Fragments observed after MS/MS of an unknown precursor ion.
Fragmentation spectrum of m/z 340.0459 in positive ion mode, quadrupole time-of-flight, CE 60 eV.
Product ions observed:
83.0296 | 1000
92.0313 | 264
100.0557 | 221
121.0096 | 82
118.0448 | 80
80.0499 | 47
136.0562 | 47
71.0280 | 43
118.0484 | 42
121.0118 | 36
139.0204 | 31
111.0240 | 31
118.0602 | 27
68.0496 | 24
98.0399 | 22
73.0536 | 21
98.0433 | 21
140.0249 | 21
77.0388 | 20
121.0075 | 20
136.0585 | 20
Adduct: [M+H]+
Precursor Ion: C12H13F3NO5S+
Diagnostic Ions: 77.0388 = phenyl
Formula: C12H12F3NO5S
Rdbe: 6
Smiles: O=C(O)c1ccc(S(=O)(=O)N2CCC(O)C(F)(F)C2)cc1F
